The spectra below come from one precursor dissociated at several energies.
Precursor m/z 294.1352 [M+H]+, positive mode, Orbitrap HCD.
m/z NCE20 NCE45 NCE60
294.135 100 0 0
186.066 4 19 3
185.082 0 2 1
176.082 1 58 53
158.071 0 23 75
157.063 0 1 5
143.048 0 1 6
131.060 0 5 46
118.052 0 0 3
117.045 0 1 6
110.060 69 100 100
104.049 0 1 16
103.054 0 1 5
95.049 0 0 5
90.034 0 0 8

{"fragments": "186.066 C10H8N3O+, 158.071 C9H8N3+", "formula": "C16H15N5O", "smiles": "c1(C(=O)Nc2ccnc(C)c2)cncc(-c2cnn(C)c2)c1"}
